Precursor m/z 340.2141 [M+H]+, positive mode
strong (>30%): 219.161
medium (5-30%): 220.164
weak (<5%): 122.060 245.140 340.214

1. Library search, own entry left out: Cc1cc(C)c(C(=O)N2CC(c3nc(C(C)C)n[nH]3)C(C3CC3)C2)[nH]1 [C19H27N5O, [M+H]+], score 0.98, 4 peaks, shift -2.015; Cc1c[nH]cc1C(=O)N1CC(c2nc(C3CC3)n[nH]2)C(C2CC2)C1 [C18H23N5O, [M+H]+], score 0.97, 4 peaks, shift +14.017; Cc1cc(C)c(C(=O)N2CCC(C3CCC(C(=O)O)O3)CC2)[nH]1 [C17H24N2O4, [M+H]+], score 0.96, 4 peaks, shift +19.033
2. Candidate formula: C19H25N5O
3. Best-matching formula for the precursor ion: C19H26N5O+
4. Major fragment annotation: 245.140 C13H17N4O+; 219.161 C12H19N4+
5. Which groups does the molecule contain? amide, pyrrolidine
6. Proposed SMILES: O=C(c1[nH]c(C)cc1C)N1CC(c2nc(C3CC3)n[nH]2)C(C2CC2)C1
7. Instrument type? Bruker timsTOF Pro 2
8. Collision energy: 20 eV
9. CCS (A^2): 185.4
